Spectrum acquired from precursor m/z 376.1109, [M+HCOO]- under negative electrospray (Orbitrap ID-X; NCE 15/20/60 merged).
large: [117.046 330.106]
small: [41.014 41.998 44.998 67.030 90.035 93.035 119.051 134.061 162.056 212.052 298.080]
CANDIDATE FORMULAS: C11H17N5O7 (-0.3 ppm), C17H15F2N3O2 (-1.6 ppm), C12H24ClFNO4P (+3.5 ppm); 32 CHNOPSFCl formulas within 5 ppm
FORMULA: C17H15F2N3O2
PRECURSOR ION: C18H16F2N3O4-
FRAGMENTS: 330.106 C17H14F2N3O2-; 119.051 C8H7O-; 117.046 C7H5N2-; 41.998 CNO-
DIAGNOSTIC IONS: 41.998 = cyanate
SMILES: CC(NC(=O)c1ccc2cncn2c1)c1cccc(OC(F)F)c1
